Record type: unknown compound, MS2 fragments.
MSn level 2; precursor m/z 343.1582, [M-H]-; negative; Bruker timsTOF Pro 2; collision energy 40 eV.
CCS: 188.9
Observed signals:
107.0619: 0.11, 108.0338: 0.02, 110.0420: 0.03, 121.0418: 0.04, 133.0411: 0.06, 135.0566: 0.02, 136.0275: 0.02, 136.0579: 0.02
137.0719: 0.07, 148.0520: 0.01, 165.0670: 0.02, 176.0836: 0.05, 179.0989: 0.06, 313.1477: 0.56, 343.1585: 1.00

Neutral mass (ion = [M-H]-): 343.1582 + 1.0073 = 344.1655 Da.
Formula: C18H21FN4O2, +1.8 ppm, RDBE 10 (one of 56 candidates at 10 ppm).
Peak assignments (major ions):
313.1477 C17H18FN4O-, loss of formaldehyde (CH2O)
179.0989 C10H12FN2-, loss of C8H8N2O2
137.0719 C7H9N2O-, loss of C11H11FN2O
133.0411 C7H5N2O-, loss of C11H15FN2O
107.0619 C6H7N2-, loss of C12H13FN2O2
Which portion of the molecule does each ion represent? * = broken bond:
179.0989 *N1CCN(c2ccc(F)cc2)CC1
137.0719 *c1c[nH]nc1C1CCOC1
Identified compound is 1-(4-fluorophenyl)-4-[3-(oxolan-3-yl)-1H-pyrazole-4-carbonyl]piperazine; C18H21FN4O2; O=C(c1c[nH]nc1C1CCOC1)N1CCN(c2ccc(F)cc2)CC1
